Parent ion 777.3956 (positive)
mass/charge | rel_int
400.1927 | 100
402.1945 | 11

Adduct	[2M+Na]+
Formula	C21H31NO3S
Precursor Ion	C42H62N2NaO6S2+
Fragments	400.1927 C21H31NNaO3S+
Instrument	Bruker timsTOF Pro 2
Collision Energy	40 eV
Ccs	270.5
